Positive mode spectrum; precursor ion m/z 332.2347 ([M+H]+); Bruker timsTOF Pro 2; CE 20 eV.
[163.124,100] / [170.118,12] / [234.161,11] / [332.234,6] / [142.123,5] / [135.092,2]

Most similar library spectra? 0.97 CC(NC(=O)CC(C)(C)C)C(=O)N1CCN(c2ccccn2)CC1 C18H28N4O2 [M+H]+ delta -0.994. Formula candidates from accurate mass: C18H34ClNO2 (-1.2 ppm), C19H29N3O2 (+4.4 ppm), C16H33N3O2S (-5.8 ppm), C16H30F5N (-7.3 ppm); 13 CHNOPSFCl formulas within 10 ppm. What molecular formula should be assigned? C19H29N3O2. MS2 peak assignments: 234.161 C13H20N3O+, 170.118 C9H16NO2+, 163.124 C10H15N2+. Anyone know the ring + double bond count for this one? 7. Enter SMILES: CC(NC(=O)CC(C)(C)C)C(=O)N1CCC(Nc2ccccc2)C1.
